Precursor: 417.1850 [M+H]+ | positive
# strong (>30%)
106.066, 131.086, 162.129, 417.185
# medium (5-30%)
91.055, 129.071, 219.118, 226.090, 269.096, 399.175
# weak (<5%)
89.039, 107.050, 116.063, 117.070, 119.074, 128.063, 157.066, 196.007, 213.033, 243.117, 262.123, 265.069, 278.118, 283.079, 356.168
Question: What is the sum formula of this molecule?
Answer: C22H28N2O4S
Question: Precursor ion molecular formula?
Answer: C22H29N2O4S+
Question: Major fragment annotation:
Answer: 162.129 C11H16N+; 131.086 C10H11+; 106.066 C7H8N+
Question: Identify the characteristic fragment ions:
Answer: 91.055 = benzyl/tropylium
Question: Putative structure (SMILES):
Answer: CC(C)CNS(=O)(=O)c1ccc(CNC(=O)C2(O)CCc3ccccc3C2)cc1
Question: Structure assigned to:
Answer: 2-hydroxy-N-({4-[(2-methylpropyl)sulfamoyl]phenyl}methyl)-1,2,3,4-tetrahydronaphthalene-2-carboxamide
Question: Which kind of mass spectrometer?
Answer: Bruker timsTOF Pro 2
Question: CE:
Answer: stepped 20/40/60 eV
Question: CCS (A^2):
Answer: 203.2
